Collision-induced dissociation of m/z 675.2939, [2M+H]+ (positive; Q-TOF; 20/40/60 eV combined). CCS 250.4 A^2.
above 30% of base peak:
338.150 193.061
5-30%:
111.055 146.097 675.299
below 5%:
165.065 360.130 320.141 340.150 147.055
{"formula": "C19H19N3O3", "precursor_ion": "C38H39N6O6+", "fragments": "338.150 C19H20N3O3+, 193.061 C9H9N2O3+, 165.065 C8H9N2O2+, 146.097 C10H12N+, 111.055 C5H7N2O+", "smiles": "O=C(Nc1cnccc1O)C1CC(=O)N(c2ccc3c(c2)CCC3)C1"}
